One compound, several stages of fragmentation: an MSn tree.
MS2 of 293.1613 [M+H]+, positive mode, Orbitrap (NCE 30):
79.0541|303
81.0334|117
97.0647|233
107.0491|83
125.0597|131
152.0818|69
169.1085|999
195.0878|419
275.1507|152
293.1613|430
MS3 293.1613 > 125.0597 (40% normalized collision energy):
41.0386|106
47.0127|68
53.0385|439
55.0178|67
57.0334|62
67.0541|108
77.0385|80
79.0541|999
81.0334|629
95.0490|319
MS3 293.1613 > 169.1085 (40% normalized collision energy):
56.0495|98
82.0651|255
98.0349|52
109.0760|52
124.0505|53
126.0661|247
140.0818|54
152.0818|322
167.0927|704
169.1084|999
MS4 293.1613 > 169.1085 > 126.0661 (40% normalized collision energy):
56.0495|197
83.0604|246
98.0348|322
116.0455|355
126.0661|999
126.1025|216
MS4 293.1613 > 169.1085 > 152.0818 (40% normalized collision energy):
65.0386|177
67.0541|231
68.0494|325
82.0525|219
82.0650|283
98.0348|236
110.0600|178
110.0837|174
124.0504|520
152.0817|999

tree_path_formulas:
C14H21N4O3+ -(C7H12N4O)-> C7H9O2+
C14H21N4O3+ -(C7H8O2)-> C7H13N4O+ -(C2H5N)-> C5H8N3O+
C14H21N4O3+ -(C7H8O2)-> C7H13N4O+ -(H3N)-> C7H10N3O+
Formula	C14H20N4O3
Smiles	O=C(C1CC2CCC1O2)N1CCC(c2n[nH]c(=O)[nH]2)CC1
